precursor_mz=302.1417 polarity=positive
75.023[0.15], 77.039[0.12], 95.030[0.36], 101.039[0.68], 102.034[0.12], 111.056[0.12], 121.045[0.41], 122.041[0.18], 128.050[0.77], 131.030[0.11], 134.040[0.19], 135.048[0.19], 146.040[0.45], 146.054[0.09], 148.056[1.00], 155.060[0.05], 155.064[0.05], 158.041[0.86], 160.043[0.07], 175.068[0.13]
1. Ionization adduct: [M+H]+
2. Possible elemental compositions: C14H23NO4S (-1.2 ppm), C15H16FN5O (+1.8 ppm), C12H22F3NO2S (+6.9 ppm); 30 CHNOPSFCl formulas within 10 ppm
3. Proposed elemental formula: C15H16FN5O
4. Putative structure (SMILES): CCCc1nnc(NCc2c[nH]nc2-c2ccccc2F)o1
5. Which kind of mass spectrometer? Bruker timsTOF Pro 2
6. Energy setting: 60 eV
7. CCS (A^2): 168.0
